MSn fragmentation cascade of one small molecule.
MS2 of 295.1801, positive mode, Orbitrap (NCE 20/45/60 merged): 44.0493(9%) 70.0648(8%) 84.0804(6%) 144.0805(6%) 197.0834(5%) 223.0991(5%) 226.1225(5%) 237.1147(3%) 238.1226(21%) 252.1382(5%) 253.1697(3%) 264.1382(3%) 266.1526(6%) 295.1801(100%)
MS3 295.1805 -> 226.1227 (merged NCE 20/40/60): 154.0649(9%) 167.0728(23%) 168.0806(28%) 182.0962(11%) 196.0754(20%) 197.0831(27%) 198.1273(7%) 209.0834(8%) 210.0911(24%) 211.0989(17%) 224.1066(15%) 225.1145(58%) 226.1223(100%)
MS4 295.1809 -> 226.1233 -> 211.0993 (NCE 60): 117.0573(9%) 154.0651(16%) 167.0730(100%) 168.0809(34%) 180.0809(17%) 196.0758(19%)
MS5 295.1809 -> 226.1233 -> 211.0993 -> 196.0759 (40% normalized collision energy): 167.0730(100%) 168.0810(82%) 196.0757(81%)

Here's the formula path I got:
C19H23N2O+ -(C4H7N)-> C15H16NO+ -(CH3)-> C14H13NO+ -(CH3)-> C13H10NO+
1. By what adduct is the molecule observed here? [M+H]+
2. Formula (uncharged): C19H22N2O
3. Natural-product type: Alkaloids > Tryptophan alkaloids
4. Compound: eburnamonine
5. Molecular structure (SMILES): CCC12CCCN3CCc4c(n(c5ccccc45)C(=O)C1)C32
